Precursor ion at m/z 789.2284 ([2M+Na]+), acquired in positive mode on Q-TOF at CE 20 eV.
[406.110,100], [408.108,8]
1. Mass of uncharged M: 383.1191
2. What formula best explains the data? C21H21NO4S
3. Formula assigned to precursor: C42H42N2NaO8S2+
4. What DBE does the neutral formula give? 12
